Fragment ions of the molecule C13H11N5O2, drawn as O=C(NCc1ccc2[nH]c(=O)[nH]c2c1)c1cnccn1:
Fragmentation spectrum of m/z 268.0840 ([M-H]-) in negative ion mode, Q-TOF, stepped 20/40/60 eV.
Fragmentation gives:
s (> 30 %): [145.0402 [C8H5N2O-]]
m (5–30 %): [117.0468 [C7H5N2-] 122.0356 [C5H4N3O-] 268.0847 [C13H10N5O2-]]
Ion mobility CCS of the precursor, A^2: 169.9
